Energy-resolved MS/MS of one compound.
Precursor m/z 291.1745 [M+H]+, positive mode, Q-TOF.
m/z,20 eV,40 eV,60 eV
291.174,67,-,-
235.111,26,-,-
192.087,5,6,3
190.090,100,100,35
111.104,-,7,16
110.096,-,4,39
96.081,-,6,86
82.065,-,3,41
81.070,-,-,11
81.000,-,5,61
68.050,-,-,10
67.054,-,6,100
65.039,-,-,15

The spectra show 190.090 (C8H16NO2S+) as the strongest signal at low energy, with 67.054 (C5H7+) taking its place at high energy.
{"fragments": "235.111 C9H19N2O3S+, 190.090 C8H16NO2S+, 111.104 C7H13N+, 110.096 C7H12N+, 96.081 C6H10N+, 82.065 C5H8N+, 81.070 C6H9+, 81.000 CH5O2S+", "formula": "C13H26N2O3S", "smiles": "N(C(=O)CN(C)C1CCCC1S(C)(=O)=O)C(C)(C)C"}
